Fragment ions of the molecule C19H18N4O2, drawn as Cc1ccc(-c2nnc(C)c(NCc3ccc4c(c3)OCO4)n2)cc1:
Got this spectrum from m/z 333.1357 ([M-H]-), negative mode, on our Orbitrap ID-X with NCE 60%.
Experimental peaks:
40.0063(13) 65.0394(4)(C5H5-) 91.0185(19)(C6H3O-) 93.0341(45)(C6H5O-) 118.0294(6)(C7H4NO-) 120.0451(15)(C7H6NO-) 121.0291(10)(C7H5O2-) 144.0450(5) 172.0877(13)(C10H10N3-) 199.0984(100)(C11H11N4-) 209.0829(7)(C12H9N4-) 289.1090(5)(C17H13N4O-) 303.1249(11)(C18H15N4O-) 305.1418(4)(C18H17N4O-)
